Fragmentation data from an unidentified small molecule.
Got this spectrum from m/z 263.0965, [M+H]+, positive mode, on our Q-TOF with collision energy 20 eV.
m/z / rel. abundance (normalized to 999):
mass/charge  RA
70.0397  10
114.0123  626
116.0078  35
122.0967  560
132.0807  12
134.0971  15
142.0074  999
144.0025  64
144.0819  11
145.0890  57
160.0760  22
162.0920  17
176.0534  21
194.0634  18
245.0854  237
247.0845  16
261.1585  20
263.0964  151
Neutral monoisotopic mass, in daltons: 262.0888
Parent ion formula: C12H15N4OS+
Dominant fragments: 245.0854 C12H13N4S+; 145.0890 C10H11N+; 142.0074 C4H4N3OS+; 122.0967 C8H12N+; 114.0123 C3H4N3S+
What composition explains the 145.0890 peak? C10H11N+
Mass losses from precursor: H2O (water) to 245.0854
Elemental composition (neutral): C12H14N4OS
Ring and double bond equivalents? 8
Annotated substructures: amide; thioether; benzene ring
Write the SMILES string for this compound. [nH]1cnnc1SCC(=O)Nc1cc(C)ccc1C
